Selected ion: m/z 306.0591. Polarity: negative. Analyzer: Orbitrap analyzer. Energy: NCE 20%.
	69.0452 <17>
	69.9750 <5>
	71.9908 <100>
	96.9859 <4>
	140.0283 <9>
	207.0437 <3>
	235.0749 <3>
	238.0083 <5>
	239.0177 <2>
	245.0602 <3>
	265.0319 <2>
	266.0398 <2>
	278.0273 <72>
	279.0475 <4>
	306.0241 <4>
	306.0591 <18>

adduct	[M-H]-
candidate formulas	C10H9N7O5 (-0.5 ppm), C13H14ClN5S (+1.7 ppm), C7H18FN3O5S2 (-2.7 ppm), C11H16ClFN3O2P (+3.6 ppm), C9H13N3O9 (+3.9 ppm); 30 CHNOPSFCl formulas within 5 ppm
formula	C13H14ClN5S
neutral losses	C2H4 (ethylene) to 278.0273
rdbe	9
smiles	CCn1c(CNc2ccc(Cl)cc2)nnc1SCC#N
